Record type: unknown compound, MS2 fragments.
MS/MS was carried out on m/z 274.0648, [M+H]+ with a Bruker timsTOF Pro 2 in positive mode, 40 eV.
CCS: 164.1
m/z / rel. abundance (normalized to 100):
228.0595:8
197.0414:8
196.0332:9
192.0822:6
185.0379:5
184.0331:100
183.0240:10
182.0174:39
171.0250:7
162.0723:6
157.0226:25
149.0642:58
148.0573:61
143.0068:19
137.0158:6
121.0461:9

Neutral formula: C12H13ClFNO3. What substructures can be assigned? carboxylic acid; tertiary amine; benzene ring; morpholine; aryl fluoride; aryl chloride. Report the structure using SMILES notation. O=C(O)CN1CCOC(c2ccc(F)c(Cl)c2)C1.
